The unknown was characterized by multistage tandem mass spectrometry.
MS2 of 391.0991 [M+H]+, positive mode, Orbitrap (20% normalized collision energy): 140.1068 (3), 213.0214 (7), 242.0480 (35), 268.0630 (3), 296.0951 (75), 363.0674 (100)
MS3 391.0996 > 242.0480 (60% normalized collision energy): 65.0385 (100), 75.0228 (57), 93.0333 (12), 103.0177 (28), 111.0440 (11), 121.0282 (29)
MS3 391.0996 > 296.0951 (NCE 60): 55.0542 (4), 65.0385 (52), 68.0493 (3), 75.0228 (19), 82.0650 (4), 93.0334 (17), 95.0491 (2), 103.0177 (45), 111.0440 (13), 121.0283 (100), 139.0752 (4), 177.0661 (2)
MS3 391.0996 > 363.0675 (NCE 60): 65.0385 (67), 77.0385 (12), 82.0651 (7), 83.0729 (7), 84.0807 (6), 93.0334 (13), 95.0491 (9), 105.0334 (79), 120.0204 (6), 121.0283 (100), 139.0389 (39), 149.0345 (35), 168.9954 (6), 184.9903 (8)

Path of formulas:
C15H23N2O6S2+ -(C5H11NO2S)-> C10H12NO4S+
C15H23N2O6S2+ -(CH5NO2S)-> C14H18NO4S+
C15H23N2O6S2+ -(C2H4)-> C13H19N2O6S2+
Give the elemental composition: C15H22N2O6S2
Suggested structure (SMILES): c1cc(C(=O)OCC)cc(S(=O)(=O)N2CCCC(NS(C)(=O)=O)C2)c1
